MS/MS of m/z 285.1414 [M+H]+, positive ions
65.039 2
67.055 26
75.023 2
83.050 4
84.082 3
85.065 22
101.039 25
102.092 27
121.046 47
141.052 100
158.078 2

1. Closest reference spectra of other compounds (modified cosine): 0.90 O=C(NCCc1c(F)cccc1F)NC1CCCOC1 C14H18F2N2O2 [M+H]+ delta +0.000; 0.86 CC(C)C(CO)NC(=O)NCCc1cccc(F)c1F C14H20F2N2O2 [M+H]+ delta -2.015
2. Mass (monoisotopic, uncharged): 284.1336
3. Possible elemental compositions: C7H18F2N8S (-0.7 ppm), C9H16N8O3 (-1.5 ppm), C14H18F2N2O2 (+1.7 ppm), C9H19ClF2N6 (+4.7 ppm), C9H21FN4O3S (+8.0 ppm); 22 CHNOPSFCl formulas within 10 ppm
4. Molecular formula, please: C14H18F2N2O2
5. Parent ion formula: C14H19F2N2O2+
6. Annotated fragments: 141.052 C8H7F2+, 102.092 C5H12NO+, 85.065 C5H9O+, 83.050 C5H7O+, 67.055 C5H7+
7. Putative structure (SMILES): O=C(NCCc1cc(F)ccc1F)NCC1CCOC1
8. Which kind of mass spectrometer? Bruker timsTOF Pro 2
9. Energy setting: 40 eV
10. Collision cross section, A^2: 161.1
